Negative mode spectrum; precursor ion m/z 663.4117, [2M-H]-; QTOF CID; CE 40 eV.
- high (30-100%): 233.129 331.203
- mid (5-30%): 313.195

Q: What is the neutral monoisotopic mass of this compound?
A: 332.2100
Q: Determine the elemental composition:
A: C19H28N2O3
Q: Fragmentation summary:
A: 331.203 C19H27N2O3-; 233.129 C13H17N2O2-
Q: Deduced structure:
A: O=C(CC1(O)CCCCC1)N1CCN(Cc2cccc(O)c2)CC1
